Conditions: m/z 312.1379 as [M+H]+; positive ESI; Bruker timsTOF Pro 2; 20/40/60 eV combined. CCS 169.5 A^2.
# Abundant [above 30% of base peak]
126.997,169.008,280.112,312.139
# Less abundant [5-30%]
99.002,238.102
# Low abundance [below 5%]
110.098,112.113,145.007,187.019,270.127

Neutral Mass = 311.1304
Neutral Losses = CH4O (methanol) to 280.112; C3H6O2 (C3H6O2 (methyl acetate or propionic acid)) to 238.102
Formula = C14H21N3O3S
Groups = amide, methoxy, thiazole
Smiles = COCC1CCCCN(C(=O)c2csc(NC(C)=O)n2)C1
